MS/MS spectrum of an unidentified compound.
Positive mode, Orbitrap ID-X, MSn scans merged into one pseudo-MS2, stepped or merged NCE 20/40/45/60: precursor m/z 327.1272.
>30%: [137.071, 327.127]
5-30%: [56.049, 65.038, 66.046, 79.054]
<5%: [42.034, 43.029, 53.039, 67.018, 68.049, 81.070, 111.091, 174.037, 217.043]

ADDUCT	[M+H]+
FORMULA	C17H18N4OS
SMILES	c1(-c2cccs2)cncc(CNC(=O)c2c(C)nn(C)c2C)c1
